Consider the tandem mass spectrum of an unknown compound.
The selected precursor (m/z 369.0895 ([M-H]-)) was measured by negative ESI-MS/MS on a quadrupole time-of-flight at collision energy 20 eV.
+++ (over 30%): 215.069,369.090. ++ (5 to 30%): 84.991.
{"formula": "C17H17F3N2O2S", "smiles": "CC(NC(=O)C1(c2cccc(OC(F)(F)F)c2)CCC1)c1nccs1", "name": "N-[(1S)-1-(1,3-thiazol-2-yl)ethyl]-1-[3-(trifluoromethoxy)phenyl]cyclobutane-1-carboxamide"}
